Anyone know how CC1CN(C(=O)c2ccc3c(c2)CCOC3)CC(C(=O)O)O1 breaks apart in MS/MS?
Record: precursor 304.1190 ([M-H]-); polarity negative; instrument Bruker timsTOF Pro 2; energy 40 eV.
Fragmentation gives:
mass/charge INTENSITY assignment
82.030 3 C4H4NO-
103.055 3 C8H7-
131.086 3
133.065 100 C9H9O-
172.077 2 C11H10NO-
176.070 5 C10H10NO2-
177.055 16
186.096 4
188.071 3 C11H10NO2-
216.102 83 C13H14NO2-
218.082 9 C12H12NO3-
218.102 2
232.098 13 C13H14NO3-
234.114 14 C13H16NO3-
304.118 2 C16H18NO5-
Ion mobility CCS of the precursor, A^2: 178.6
